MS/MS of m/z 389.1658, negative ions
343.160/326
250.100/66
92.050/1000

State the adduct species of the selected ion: [M+HCOO]-. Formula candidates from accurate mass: C18H24N4OS (+1.5 ppm), C17H26ClFN2O2 (+2.7 ppm), C16H26FN2O3P (+3.2 ppm), C9H25ClN8O4 (-3.3 ppm), C23H21FN2 (-3.7 ppm); 50 CHNOPSFCl formulas within 10 ppm. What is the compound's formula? C18H24N4OS. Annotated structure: Cc1nc(CN2CCC(CNC(=O)Nc3ccccc3)CC2)cs1. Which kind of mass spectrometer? Bruker timsTOF Pro 2. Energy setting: stepped 20/40/60 eV. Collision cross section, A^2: 206.0.
